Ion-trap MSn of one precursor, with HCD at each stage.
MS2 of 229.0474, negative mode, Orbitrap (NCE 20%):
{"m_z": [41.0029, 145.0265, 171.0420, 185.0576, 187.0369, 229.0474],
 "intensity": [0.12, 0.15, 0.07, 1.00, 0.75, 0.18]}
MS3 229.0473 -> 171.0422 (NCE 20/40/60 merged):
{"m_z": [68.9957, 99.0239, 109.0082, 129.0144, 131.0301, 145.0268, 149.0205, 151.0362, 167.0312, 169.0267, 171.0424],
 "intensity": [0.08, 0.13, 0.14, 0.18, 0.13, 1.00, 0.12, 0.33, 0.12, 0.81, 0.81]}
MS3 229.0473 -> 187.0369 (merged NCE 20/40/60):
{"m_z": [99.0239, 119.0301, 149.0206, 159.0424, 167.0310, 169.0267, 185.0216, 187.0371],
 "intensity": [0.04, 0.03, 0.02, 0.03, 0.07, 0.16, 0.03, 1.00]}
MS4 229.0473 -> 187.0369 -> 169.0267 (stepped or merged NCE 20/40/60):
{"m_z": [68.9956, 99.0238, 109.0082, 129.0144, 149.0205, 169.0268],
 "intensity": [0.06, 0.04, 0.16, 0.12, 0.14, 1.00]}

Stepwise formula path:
C11H8F3O2- -(C2H2O2)-> C9H6F3-
C11H8F3O2- -(C2H2O)-> C9H6F3O- -(H2O)-> C9H4F3-
1. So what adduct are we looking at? [M-H]-
2. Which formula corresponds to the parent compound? C11H9F3O2
3. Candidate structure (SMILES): O=C(O)C1(c2cccc(C(F)(F)F)c2)CC1
